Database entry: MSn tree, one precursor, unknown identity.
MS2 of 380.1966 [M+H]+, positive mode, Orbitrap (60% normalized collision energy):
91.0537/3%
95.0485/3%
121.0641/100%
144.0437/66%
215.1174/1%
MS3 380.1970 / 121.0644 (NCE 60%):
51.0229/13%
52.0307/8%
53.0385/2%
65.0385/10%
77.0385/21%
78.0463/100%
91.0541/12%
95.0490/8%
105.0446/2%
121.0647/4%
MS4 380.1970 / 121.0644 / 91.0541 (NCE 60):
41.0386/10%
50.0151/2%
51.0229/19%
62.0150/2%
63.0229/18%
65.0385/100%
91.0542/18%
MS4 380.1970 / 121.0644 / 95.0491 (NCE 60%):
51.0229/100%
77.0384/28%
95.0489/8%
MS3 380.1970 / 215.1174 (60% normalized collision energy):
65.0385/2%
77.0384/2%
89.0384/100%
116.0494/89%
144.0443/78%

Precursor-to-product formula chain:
C22H26N3O3+, minus C14H17N3O2 gives C8H9O+, minus CH2O gives C7H7+
C22H26N3O3+, minus C14H17N3O2 gives C8H9O+, minus C2H2 gives C6H7O+
C22H26N3O3+, minus C9H11NO2 gives C13H15N2O+
{"formula": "C22H25N3O3", "smiles": "C(NC(=O)C(NC(=O)c1cc2ccccc2[nH]1)C(C)C)c1ccc(OC)cc1", "name": "EiM08-08769"}
